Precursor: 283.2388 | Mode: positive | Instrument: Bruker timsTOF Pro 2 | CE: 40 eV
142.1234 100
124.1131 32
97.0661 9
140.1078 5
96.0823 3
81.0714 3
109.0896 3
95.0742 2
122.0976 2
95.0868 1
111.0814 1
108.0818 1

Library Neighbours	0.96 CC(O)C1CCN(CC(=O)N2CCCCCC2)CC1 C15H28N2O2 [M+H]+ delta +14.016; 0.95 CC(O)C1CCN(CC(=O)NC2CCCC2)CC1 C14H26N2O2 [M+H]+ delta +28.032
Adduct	[M+H]+
Candidate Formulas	C16H30N2O2 (+2.8 ppm), C9H27FN8O (+8.3 ppm)
Formula	C16H30N2O2
Groups	amide, alcohol, tertiary amine, piperidine
Smiles	CC(O)C1CCN(CC(=O)NC2CCCCC2C)CC1
